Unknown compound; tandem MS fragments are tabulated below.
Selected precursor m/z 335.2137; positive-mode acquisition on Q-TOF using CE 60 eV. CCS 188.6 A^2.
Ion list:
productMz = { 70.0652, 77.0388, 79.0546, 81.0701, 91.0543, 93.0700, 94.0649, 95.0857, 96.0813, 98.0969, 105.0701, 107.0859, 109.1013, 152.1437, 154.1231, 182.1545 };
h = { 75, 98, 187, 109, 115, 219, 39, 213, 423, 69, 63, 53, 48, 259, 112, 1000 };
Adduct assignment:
[M+H]+
Which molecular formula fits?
C19H27FN2O2
Tentative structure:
O=C(CCN1CCC(C2CCOCC2)CC1)Nc1ccccc1F
